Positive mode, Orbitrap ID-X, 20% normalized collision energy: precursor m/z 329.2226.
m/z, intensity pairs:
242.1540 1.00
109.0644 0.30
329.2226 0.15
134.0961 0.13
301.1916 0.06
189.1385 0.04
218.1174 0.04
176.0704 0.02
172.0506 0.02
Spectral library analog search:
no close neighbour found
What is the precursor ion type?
[M+H]+
Which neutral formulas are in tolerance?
C11H30FN6O2P (+0.4 ppm), C20H28N2O2 (+0.7 ppm), C13H28N8S (-1.3 ppm), C10H26F2N8O2 (+2.0 ppm), C17H32ClF3 (+2.6 ppm); 13 CHNOPSFCl formulas within 5 ppm
Chemical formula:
C20H28N2O2
Identify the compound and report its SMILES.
Cc1cccc(C(CNC(=O)C2C3CCCC32)N2CCOCC2)c1
